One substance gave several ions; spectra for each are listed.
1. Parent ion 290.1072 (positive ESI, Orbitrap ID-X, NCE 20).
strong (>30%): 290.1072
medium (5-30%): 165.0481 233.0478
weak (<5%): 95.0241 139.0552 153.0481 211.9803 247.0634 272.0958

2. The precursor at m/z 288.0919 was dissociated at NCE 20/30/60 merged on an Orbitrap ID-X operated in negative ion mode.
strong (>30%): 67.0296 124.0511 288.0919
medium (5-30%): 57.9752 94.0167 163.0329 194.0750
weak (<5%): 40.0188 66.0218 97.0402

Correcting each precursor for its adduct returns 289.0999 from 290.1072 as [M+H]+; 289.0992 from 288.0919 as [M-H]-.
{"formula": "C13H15N5OS", "fragments": "from the [M-H]- precursor, 194.0750 C9H12N3S-, 163.0329 C8H7N2S-, 124.0511 C5H6N3O-, 67.0296 C3H3N2-", "smiles": "Cc1cn2c(CN(C)C(=O)c3cn[nH]c3)c(C)nc2s1"}
